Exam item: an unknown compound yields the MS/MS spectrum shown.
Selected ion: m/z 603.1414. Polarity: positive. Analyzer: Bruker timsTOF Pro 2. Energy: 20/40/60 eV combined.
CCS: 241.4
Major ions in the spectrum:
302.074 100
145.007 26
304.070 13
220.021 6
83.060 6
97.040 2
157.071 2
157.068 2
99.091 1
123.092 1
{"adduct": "[2M+H]+", "neutral_mass": "301.0667", "precursor_ion": "C20H31N10O4S4+", "fragments": "145.007 C4H5N2O2S+; 83.060 C4H7N2+", "formula": "C10H15N5O2S2", "rdbe": "6", "groups": "sulfonamide, pyrazole", "smiles": "Cn1cc(S(=O)(=O)Nc2nnc(C(C)(C)C)s2)cn1"}
